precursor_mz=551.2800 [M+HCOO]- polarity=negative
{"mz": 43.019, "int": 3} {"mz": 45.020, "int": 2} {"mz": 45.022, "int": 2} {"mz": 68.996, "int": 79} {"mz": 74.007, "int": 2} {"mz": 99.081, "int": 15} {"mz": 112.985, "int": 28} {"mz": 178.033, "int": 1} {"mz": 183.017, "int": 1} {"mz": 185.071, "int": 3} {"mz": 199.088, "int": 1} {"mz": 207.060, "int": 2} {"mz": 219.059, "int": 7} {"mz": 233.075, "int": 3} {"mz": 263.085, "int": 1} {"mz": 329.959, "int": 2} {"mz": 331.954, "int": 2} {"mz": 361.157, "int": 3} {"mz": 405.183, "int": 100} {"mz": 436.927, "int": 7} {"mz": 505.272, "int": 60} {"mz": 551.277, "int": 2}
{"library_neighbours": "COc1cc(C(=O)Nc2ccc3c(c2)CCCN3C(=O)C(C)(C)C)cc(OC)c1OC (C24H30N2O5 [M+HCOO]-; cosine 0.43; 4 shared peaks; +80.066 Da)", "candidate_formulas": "C27H42N2O5S (+0.7 ppm), C24H40F6O4 (-2.5 ppm), C19H41ClF2N6O5 (+4.5 ppm); 93 CHNOPSFCl formulas within 5 ppm", "formula": "C27H42N2O5S", "class": "Epothilones and analogues", "smiles": "CC(=Cc1csc(C)n1)C1CC2OC2(C)CCCC(C)C(O)C(C)C(=O)C(C)(C)C(O)CC(=O)N1", "name": "Ixabepilone", "instrument": "Orbitrap ID-X, MSn scans merged into one pseudo-MS2", "collision_energy": "merged NCE 15/20/40/60"}
